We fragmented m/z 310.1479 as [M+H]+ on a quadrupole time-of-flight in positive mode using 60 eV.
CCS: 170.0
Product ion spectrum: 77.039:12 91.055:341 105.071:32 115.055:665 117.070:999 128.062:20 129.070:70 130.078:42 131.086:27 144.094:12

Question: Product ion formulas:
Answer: 117.070 C9H9+; 115.055 C9H7+; 91.055 C7H7+
Question: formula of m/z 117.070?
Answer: C9H9+
Question: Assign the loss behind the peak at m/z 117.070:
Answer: C7H15NO3S
Question: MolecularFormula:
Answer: C16H23NO3S
Question: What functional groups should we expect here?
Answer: amide, sulfone, benzene ring
Question: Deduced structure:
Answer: CCS(=O)(=O)CC(=O)NCC1(C)CCCc2ccccc21
